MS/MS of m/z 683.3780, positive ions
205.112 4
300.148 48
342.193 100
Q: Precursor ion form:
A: [2M+H]+
Q: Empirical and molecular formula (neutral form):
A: C18H23N5O2
Q: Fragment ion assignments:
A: 342.193 C18H24N5O2+
Q: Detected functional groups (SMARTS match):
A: amide, pyridine, piperidine
Q: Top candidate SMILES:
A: CC(C)Oc1ccc(C(=O)N2CCC(Nc3cccnn3)CC2)cn1
Q: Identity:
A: N-{1-[6-(propan-2-yloxy)pyridine-3-carbonyl]piperidin-4-yl}pyridazin-3-amine
Q: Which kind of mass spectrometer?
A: Bruker timsTOF Pro 2
Q: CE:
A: 40 eV
Q: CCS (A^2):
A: 265.7
